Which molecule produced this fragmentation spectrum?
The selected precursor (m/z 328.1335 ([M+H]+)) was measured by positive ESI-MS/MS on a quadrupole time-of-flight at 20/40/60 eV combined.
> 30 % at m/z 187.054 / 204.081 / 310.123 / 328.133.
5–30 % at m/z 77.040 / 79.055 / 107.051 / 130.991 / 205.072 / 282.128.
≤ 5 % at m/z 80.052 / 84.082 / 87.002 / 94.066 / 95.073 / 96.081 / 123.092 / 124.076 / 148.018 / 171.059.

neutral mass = 327.1253
precursor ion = C14H22N3O4S+
fragments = 310.123 C14H20N3O3S+, 204.081 C7H14N3O2S+, 187.054 C7H11N2O2S+, 130.991 C3H3N2O2S+, 77.040 C6H5+
neutral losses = H2O (water) to 310.123
formula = C14H21N3O4S
rdbe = 6
groups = carboxylic acid; sulfonamide; pyrrolidine; imidazole
smiles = CC(C)Cn1cnc(S(=O)(=O)N2C3CCC2C(C(=O)O)C3)c1
name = 7-{[1-(2-methylpropyl)-1H-imidazol-4-yl]sulfonyl}-7-azabicyclo[2.2.1]heptane-2-carboxylic acid
